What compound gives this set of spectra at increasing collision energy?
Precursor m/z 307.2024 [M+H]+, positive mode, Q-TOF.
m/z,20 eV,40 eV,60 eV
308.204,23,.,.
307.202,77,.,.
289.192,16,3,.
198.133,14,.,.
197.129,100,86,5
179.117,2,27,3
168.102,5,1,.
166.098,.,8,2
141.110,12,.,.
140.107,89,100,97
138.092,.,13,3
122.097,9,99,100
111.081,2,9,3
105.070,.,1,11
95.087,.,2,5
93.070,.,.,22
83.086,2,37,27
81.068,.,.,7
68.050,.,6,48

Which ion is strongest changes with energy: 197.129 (C10H17N2O2+) at the low end, 122.097 (C8H12N+) at the high end.
State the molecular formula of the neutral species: C17H26N2O3
Identify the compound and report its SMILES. O=C(CC1CCCC1)NCC(=O)N1CC2CC3CC2C1C3O
